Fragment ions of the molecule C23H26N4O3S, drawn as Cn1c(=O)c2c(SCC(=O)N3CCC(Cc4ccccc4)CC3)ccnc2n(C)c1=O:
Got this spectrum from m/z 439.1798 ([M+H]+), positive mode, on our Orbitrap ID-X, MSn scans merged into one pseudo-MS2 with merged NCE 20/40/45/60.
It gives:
5-30%: [179.027, 105.045, 264.044 [C11H10N3O3S+], 91.054 [C7H7+], 122.006, 140.016]
30-100%: [222.033 [C9H8N3O2S+], 236.049 [C10H10N3O2S+], 78.034 [C5H4N+], 439.179 [C23H27N4O3S+], 165.012, 176.143 [C12H18N+]]
